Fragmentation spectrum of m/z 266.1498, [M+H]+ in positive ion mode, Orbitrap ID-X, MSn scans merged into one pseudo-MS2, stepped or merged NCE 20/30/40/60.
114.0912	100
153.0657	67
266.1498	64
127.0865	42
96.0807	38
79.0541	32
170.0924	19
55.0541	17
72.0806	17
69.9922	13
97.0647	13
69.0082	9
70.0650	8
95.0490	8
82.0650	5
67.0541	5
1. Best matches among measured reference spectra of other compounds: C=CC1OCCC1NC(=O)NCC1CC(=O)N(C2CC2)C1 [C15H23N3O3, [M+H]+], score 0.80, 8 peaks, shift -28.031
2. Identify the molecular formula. C13H19N3O3
3. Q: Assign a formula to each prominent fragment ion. 153.0657 C7H9N2O2+; 127.0865 C6H11N2O+; 114.0912 C6H12NO+
4. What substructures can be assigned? urea
5. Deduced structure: O=C(Nc1cc(C(C)C)on1)NC1CC2CCC1O2
